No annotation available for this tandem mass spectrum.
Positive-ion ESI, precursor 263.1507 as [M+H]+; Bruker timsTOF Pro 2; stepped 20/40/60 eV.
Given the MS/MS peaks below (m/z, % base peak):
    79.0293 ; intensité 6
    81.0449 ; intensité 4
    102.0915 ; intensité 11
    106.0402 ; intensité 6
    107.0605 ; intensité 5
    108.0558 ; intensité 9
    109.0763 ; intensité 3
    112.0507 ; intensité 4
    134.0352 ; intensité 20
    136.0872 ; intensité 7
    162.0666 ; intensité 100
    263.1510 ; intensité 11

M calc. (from [M+H]+): 263.1507 - 1.0073 = 262.1434 Da
Filtering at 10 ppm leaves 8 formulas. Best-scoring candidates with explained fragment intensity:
C13H18N4O2 +1.7 ppm, 100%
C10H19FN4O3 -2.7 ppm, 12%
C11H23N2O3P -4.6 ppm, 10%
C8H19ClN8 +5.0 ppm, 73%
Chosen: C13H18N4O2. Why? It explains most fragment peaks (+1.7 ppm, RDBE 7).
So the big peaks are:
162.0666 C8H8N3O+, loss of C5H11NO
136.0872 C7H10N3+, loss of C6H9NO2
134.0352 C6H4N3O+, loss of C7H15NO
108.0558 C5H6N3+, loss of C8H13NO2
107.0605 C6H7N2+, loss of C7H12N2O2
106.0402 C5H4N3+, loss of C8H15NO2
102.0915 C5H12NO+, loss of C8H7N3O
81.0449 C4H5N2+, loss of C9H14N2O2
79.0293 C4H3N2+, loss of C9H16N2O2
Annotation: O=C(NCC1(CO)CC1)Nc1cnc(C2CC2)nc1, C13H18N4O2
